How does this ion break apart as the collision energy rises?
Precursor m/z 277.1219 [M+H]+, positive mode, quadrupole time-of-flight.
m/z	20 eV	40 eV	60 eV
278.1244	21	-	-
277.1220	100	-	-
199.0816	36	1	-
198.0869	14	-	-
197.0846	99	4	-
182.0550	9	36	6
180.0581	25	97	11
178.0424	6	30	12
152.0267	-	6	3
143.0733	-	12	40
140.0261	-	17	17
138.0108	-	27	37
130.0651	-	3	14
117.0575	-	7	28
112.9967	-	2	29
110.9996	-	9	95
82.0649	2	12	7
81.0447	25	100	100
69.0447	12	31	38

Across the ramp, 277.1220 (C14H18ClN4+) is the base peak at the low end and 81.0447 (C4H5N2+) at the high end.
Assigned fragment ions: 197.0846 C10H14ClN2+; 180.0581 C10H11ClN+; 178.0424 C10H9ClN+; 143.0733 C10H9N+; 140.0261 C7H7ClN+; 138.0108 C7H5ClN+; 130.0651 C9H8N+; 117.0575 C8H7N+
Identify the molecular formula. C14H17ClN4
Structure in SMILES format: Clc1cccc(N2CCC(NCc3ncc[nH]3)C2)c1
